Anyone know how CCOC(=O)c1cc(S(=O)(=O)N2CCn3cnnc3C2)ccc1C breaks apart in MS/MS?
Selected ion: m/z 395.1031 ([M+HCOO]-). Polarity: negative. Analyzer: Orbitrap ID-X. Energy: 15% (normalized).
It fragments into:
> 44.998 999 CHO2-
> 126.030 56
> 349.097 80 C15H17N4O4S-
